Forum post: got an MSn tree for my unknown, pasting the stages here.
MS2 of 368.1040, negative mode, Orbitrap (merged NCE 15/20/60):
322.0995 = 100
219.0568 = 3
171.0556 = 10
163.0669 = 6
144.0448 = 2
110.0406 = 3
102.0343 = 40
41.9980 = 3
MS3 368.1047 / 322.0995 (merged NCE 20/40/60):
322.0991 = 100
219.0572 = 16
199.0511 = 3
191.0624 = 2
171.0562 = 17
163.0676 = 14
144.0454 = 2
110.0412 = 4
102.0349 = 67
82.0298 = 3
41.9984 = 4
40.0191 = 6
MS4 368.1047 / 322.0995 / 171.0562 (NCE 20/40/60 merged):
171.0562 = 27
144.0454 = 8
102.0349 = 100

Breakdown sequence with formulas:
C19H15FN3O4-, minus CH2O2 gives C18H13FN3O2-, minus C8H6FNO gives C10H7N2O-
{"adduct": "[M+HCOO]-", "formula": "C18H14FN3O2", "smiles": "N#Cc1ccc(C(=O)NC2CCN(c3ccc(F)cc3)C2=O)cc1"}
